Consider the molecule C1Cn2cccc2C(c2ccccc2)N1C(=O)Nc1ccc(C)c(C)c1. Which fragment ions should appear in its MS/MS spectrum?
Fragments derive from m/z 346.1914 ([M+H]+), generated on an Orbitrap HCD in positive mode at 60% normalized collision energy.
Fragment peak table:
44.0493|28 = C2H6N+, 67.0538|19, 80.0491|9 = C5H6N+, 91.0538|39 = C7H7+, 93.0569|3 = C6H7N+, 94.0647|100 = C6H8N+, 96.0439|8, 105.0695|17 = C8H9+, 106.0647|3 = C7H8N+, 115.0538|7 = C9H7+, 120.0804|12 = C8H10N+, 121.0756|4 = C7H9N2+, 132.0803|12 = C9H10N+, 156.0803|7 = C11H10N+, 165.0694|2 = C13H9+, 167.0728|3 = C12H9N+, 182.0962|9 = C13H12N+, 191.1176|38 = C11H15N2O+, 197.1070|5 = C13H13N2+, 199.1227|14 = C13H15N2+
